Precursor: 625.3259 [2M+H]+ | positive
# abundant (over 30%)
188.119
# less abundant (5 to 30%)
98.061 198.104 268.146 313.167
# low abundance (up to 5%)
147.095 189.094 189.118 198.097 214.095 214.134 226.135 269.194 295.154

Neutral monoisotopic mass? 312.1586. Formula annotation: C17H20N4O2. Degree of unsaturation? 10. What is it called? (2R)-N-[5-methyl-1-(4-methylphenyl)-1H-pyrazol-3-yl]-6-oxopiperidine-2-carboxamide. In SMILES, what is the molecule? C1CC(=O)NC(C(=O)Nc2cc(C)n(-c3ccc(C)cc3)n2)C1. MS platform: Bruker timsTOF Pro 2. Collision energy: 60 eV. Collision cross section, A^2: 291.6.
